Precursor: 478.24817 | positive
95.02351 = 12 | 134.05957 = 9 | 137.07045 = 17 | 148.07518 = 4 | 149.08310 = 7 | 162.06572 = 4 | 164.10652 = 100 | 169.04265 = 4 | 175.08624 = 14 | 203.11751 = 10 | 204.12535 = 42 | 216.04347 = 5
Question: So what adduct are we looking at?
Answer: [M+H]+
Question: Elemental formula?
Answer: C23H35N5O4S
Question: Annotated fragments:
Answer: 216.04347 C7H10N3O3S+, 203.11751 C12H15N2O+, 175.08624 C10H11N2O+, 164.10652 C10H14NO+, 162.06572 C8H8N3O+, 148.07518 C9H10NO+, 137.07045 C7H9N2O+, 134.05957 C8H8NO+
Question: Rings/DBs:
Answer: 9
Question: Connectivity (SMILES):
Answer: N1(S(=O)(=O)c2nn(CCC)cc2C(=O)NCCCC)CCN(c2ccccc2OCC)CC1
Question: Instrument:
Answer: Orbitrap ID-X
Question: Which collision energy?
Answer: NCE 60
